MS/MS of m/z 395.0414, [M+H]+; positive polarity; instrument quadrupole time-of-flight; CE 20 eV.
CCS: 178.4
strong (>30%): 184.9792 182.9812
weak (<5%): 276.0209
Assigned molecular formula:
C17H19BrN2O2S
Which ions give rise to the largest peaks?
182.9812 C8H8Br+
How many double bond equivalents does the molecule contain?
9
Chemical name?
3-{[(3-bromo-4-methylphenyl)methyl]amino}-N-cyclopropylbenzene-1-sulfonamide
Translate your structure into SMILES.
Cc1ccc(CNc2cccc(S(=O)(=O)NC3CC3)c2)cc1Br
